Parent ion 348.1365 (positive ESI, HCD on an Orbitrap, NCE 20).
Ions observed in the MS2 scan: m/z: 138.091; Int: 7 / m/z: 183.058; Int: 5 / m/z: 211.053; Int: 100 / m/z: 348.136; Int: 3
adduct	[M+H]+
formula	C17H21N3O3S
smiles	CCCc1cc(=O)nc(SCC(=O)Nc2ccc(OCC)cc2)[nH]1
